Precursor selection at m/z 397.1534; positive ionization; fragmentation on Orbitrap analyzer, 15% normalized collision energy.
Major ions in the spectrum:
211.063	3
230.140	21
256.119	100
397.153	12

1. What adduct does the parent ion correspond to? [M+H]+
2. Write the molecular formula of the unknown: C20H21ClN6O
3. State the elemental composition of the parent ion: C20H22ClN6O+
4. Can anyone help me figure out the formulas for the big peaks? 256.119 C13H14N5O+, 230.140 C12H16N5+
5. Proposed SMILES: O=C(NCCn1nc(-c2cnccn2)cc1C1CC1)NCc1ccc(Cl)cc1
